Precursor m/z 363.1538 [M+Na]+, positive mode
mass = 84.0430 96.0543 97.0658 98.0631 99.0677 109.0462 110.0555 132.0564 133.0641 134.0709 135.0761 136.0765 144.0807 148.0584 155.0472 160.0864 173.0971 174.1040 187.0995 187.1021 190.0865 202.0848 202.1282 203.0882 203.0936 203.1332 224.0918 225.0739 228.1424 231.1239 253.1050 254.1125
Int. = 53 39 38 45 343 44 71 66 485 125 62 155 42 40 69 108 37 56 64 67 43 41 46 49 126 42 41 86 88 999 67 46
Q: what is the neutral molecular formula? C17H20N6O2
Top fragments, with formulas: 231.1239 C12H15N4O+; 203.0936 C10H11N4O+; 136.0765 C8H10NO+
Substructures: tertiary amine, morpholine, imidazole, pyrimidine
Annotation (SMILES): CC1OCCN(Cc2cn3cccnc3n2)C1c1nc(C2CC2)no1
Instrument: Bruker timsTOF Pro 2
CE: 40 eV
Collision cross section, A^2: 184.5
